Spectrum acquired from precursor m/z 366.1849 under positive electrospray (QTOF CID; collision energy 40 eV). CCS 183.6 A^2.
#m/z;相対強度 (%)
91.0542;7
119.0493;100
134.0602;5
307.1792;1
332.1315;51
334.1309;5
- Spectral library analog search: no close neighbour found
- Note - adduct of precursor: [M+NH4]+
- Neutral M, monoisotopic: 348.1508
- Formula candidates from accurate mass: C18H24N2O3S (+0.9 ppm), C13H19F3N6O2 (-3.1 ppm), C18H21FN2O4 (+7.3 ppm), C14H20N8OS (+8.6 ppm), C11H25FN2O9 (-9.6 ppm); 66 CHNOPSFCl formulas within 10 ppm
- What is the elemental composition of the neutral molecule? C18H24N2O3S
- Write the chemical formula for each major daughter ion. 332.1315 C18H22NO3S+, 134.0602 C8H8NO+, 119.0493 C8H7O+, 91.0542 C7H7+
- Identify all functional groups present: amide, sulfonamide, benzene ring
- Any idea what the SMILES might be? O=S1(=O)CC23CCC(CC2N1Cc1cccc(C(N)=O)c1)C3(C)C
- Identify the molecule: 3-{[(1S,5R,7R)-10,10-dimethyl-3,3-dioxo-3lambda6-thia-4-azatricyclo[5.2.1.0,1,5]decan-4-yl]methyl}benzamide
